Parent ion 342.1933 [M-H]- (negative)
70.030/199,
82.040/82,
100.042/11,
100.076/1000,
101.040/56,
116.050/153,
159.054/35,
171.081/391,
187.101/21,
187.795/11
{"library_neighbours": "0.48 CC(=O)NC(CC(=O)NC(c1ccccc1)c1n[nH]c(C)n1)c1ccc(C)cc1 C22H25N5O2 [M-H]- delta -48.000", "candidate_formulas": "C18H25N5O2 (-0.7 ppm), C15H29ClF3N3 (+1.1 ppm), C12H27F2N5O4 (-7.4 ppm); 27 CHNOPSFCl formulas within 10 ppm", "formula": "C18H25N5O2", "fragments": "116.050 C8H6N-; 100.076 C5H10NO-; 70.030 C3H4NO-", "smiles": "Cc1nc(C(NC(=O)CCNC(=O)C(C)(C)C)c2ccccc2)n[nH]1", "instrument": "Bruker timsTOF Pro 2", "collision_energy": "60 eV", "ccs": "196.5"}
